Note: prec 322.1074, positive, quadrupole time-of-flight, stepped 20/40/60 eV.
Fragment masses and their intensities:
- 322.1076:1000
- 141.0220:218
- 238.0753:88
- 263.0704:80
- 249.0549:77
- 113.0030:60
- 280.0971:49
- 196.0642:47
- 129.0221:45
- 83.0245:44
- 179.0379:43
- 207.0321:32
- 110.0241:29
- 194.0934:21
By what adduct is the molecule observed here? [M+H]+
What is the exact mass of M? 321.0993
Determine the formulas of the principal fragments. 280.0971 C12H15ClN5O+, 263.0704 C12H12ClN4O+, 249.0549 C11H10ClN4O+, 238.0753 C11H13ClN3O+, 141.0220 C6H6ClN2+
Mass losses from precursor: C2H2O (ketene) to 280.0971
Formula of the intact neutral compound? C14H16ClN5O2
Substructures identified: amide, pyridine, pyrrolidine, aryl chloride
Compound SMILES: CC(=O)NC1(c2nc(C)no2)CCN(c2ccncc2Cl)C1
